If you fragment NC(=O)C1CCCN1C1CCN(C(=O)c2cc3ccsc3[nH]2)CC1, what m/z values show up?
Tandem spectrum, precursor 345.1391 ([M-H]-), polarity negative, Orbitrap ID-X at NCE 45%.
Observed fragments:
m/z | Intensität % | Zuordnung
---: | ---: | ---:
165.012 | 100.0 | C7H5N2OS-
345.138 | 83.5 | C17H21N4O2S-
122.006 | 50.6 | C6H4NS-
233.075 | 33.2 | C12H13N2OS-
300.117 | 29.6 | C16H18N3OS-
231.059 | 28.9 | C12H11N2OS-
302.133 | 27.8 | C16H20N3OS-
177.012 | 23.4 | C8H5N2OS-
272.086 | 22.3 | C14H14N3OS-
41.998 | 15.3 | CNO-
274.101 | 10.9 | C14H16N3OS-
113.071 | 9.1 | C5H9N2O-
